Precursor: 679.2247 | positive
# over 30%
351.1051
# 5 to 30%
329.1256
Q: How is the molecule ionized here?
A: [2M+Na]+
Q: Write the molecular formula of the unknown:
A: C16H16N4O4
Q: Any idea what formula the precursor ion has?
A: C32H32N8NaO8+
Q: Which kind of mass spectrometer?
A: Bruker timsTOF Pro 2
Q: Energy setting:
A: 40 eV
Q: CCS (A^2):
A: 217.9
